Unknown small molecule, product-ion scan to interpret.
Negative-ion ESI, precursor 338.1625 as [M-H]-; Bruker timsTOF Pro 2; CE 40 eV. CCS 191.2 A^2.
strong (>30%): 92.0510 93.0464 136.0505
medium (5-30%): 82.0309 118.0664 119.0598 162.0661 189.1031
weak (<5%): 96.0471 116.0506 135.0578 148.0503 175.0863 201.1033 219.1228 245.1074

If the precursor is [M-H]-, then M = 338.1625 + 1.0073 = 339.1698 Da.
32 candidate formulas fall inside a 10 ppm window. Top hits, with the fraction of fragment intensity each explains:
C18H21N5O2 +0.7 ppm, 100%
C15H22FN5O3 -2.6 ppm, 100%
C16H26N3O3P -4.1 ppm, 99%
C17H26ClN3O2 -4.7 ppm, 99%
C15H25N5O2S -9.2 ppm, 100%
Equal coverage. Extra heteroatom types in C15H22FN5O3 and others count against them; C18H21N5O2 stands (+0.7 ppm, RDBE 11).
Annotated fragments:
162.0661 C8H8N3O-, loss of C10H12N2O
136.0505 C6H6N3O-, loss of C12H14N2O
93.0464 C5H5N2-, loss of C13H15N3O2
92.0510 C6H6N-, loss of C12H14N4O2
82.0309 C4H4NO-, loss of C14H16N4O
Match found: C18H21N5O2 / NC(=O)c1cc(N2CCN(CC(=O)Nc3ccccc3)CC2)ccn1
